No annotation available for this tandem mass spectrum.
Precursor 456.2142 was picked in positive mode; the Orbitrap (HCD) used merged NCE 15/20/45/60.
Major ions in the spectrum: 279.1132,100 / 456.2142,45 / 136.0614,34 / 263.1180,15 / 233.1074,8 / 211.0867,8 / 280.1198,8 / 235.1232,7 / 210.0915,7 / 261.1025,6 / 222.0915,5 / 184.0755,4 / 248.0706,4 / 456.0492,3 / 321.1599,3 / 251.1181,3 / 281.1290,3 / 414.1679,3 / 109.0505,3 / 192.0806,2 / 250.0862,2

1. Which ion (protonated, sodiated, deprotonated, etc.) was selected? [M+H]+
2. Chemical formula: C25H25N7O2
3. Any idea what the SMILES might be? CC(Nc1ncnc(N)c1C#N)c1cc2cccc(-c3ccc(=O)n(C)c3)c2c(=O)n1C(C)C
